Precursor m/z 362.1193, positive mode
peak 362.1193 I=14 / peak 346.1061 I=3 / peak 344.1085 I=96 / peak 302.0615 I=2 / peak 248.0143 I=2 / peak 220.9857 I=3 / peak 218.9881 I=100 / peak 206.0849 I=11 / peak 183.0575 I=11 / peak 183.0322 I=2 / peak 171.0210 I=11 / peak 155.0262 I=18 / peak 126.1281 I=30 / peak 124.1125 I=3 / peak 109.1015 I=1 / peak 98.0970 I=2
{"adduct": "[M+H]+", "formula": "C16H24ClNO4S", "precursor_ion": "C16H25ClNO4S+", "smiles": "COc1cc(C)c(S(=O)(=O)N2CCC(C)CC2C(C)O)cc1Cl", "name": "1-[1-(5-chloro-4-methoxy-2-methylbenzenesulfonyl)-4-methylpiperidin-2-yl]ethan-1-ol", "instrument": "Bruker timsTOF Pro 2", "collision_energy": "20 eV", "ccs": "179.9"}
